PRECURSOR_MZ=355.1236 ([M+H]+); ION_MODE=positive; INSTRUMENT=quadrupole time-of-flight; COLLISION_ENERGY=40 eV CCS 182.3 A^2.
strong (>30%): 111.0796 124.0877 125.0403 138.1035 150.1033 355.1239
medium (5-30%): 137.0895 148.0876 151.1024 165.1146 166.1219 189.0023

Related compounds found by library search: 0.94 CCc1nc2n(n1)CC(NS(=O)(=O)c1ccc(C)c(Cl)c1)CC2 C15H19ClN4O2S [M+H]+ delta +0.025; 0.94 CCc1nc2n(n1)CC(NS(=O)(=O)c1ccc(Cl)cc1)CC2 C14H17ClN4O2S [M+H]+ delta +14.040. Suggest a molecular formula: C15H19FN4O3S. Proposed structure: CCc1nc2n(n1)CC(NS(=O)(=O)c1ccc(F)c(OC)c1)CC2.
